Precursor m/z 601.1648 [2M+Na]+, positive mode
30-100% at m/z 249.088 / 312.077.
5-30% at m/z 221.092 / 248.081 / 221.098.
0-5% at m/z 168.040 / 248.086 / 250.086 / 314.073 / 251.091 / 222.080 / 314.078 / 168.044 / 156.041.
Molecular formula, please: C14H15N3O2S
Instrument: Bruker timsTOF Pro 2
Collision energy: 40 eV
CCS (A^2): 237.6
